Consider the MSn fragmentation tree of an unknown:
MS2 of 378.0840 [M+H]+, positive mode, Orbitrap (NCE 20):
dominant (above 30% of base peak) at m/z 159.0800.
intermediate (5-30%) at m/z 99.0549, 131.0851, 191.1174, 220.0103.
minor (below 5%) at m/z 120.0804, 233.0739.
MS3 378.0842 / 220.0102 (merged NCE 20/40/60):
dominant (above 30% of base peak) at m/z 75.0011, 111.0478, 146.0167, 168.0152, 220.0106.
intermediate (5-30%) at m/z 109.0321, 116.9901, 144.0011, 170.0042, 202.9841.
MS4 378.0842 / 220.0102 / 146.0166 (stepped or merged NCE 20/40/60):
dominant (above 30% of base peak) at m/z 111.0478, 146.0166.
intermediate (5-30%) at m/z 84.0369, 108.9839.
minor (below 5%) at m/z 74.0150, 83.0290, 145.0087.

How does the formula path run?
C18H18ClFN3OS+, minus C11H10O gives C7H8ClFN3S+, minus CH2N2S gives C6H6ClFN+
Formula: C18H17ClFN3OS
Smiles: Cc1ccc(C2CC2C(=O)NNC(=S)Nc2ccc(F)c(Cl)c2)cc1
